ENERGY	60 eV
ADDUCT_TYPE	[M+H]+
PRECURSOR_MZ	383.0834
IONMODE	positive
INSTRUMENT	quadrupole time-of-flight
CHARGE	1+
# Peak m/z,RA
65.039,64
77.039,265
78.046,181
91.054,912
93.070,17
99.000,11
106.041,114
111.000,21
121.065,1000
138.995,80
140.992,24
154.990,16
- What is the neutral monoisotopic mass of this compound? 382.0754
- Calculated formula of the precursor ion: C17H20ClN2O4S+
- Which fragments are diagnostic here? 91.054 = benzyl/tropylium; 77.039 = phenyl
- What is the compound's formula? C17H19ClN2O4S
- Identify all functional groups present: amide; methoxy; sulfonamide; benzene ring; aryl chloride
- Write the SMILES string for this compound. N(C)(C)S(=O)(=O)c1ccc(Cl)c(C(=O)NCc2cccc(OC)c2)c1
